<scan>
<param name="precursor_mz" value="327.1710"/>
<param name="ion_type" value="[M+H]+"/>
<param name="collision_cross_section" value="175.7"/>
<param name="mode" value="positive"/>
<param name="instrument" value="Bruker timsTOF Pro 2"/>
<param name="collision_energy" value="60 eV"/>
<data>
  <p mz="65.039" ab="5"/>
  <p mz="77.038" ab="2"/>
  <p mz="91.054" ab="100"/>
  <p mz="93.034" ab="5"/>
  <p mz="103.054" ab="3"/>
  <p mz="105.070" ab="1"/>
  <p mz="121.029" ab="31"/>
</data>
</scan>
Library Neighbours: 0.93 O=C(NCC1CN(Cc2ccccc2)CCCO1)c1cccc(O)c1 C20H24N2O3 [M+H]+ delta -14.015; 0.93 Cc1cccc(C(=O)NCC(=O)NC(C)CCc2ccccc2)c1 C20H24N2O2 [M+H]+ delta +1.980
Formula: C19H22N2O3
Fragments: 121.029 C7H5O2+, 93.034 C6H5O+, 91.054 C7H7+
Smiles: CC(CCc1ccccc1)NC(=O)COc1ccccc1C(N)=O
Name: 2-{[(4-phenylbutan-2-yl)carbamoyl]methoxy}benzamide
